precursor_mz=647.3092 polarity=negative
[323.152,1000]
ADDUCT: [2M-H]-
FORMULA: C18H20N4O2
FRAGMENTS: 323.152 C18H19N4O2-
RDBE: 11
INSTRUMENT: Bruker timsTOF Pro 2
COLLISION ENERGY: 40 eV
CCS: 238.2
